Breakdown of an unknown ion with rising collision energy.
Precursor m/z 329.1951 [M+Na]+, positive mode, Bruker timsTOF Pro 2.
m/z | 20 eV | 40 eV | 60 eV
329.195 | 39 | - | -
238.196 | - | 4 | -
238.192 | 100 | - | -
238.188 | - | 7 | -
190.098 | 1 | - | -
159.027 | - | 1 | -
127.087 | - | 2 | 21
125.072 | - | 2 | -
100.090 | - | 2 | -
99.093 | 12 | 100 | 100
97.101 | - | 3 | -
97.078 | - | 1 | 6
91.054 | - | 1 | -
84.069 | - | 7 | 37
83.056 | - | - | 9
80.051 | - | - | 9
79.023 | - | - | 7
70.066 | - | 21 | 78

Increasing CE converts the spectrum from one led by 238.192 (C13H24N3O+) to one led by 99.093 (C5H11N2+).
{"formula": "C16H26N4O2", "name": "N-[(1-methylcyclopentyl)methyl]-4-[(1,2-oxazol-3-yl)methyl]piperazine-1-carboxamide", "smiles": "CC1(CNC(=O)N2CCN(Cc3ccon3)CC2)CCCC1"}
